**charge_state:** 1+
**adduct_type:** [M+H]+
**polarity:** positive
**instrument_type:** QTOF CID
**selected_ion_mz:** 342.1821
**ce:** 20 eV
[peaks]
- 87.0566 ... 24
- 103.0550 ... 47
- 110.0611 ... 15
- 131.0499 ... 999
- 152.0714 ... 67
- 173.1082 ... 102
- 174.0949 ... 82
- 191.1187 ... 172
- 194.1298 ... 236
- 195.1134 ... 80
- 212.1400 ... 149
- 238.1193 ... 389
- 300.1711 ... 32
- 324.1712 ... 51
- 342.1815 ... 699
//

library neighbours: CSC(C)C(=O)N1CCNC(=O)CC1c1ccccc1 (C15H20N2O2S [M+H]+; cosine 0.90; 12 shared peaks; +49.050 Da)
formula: C19H23N3O3
groups: amide, lactam, benzene ring
smiles: Cc1noc(C)c1CCC(=O)N1CCNC(=O)CC1c1ccccc1
name: 1-[3-(3,5-dimethyl-1,2-oxazol-4-yl)propanoyl]-7-phenyl-1,4-diazepan-5-one
